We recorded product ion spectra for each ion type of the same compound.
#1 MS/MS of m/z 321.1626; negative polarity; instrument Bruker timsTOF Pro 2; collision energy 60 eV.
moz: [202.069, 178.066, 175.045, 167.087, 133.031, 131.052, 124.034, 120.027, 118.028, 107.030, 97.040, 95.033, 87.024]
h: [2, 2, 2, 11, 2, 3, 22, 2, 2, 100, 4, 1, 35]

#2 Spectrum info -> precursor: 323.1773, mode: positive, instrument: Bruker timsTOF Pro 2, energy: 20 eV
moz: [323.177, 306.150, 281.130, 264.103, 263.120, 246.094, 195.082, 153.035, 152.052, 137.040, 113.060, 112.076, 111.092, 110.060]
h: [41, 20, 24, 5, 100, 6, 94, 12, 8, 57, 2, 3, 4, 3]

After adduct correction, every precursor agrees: 322.1699 from 321.1626 as [M-H]-, 322.1700 from 323.1773 as [M+H]+.
1. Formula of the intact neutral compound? C17H23FN2O3
2. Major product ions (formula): from the [M+H]+ precursor, 306.150 C17H21FNO3+, 281.130 C14H18FN2O3+, 263.120 C14H16FN2O2+, 195.082 C11H12FO2+, 137.040 C8H6FO+
3. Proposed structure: C(OC(C)C)c1cc(C(=O)NC2CCC(=O)NC2C)ccc1F
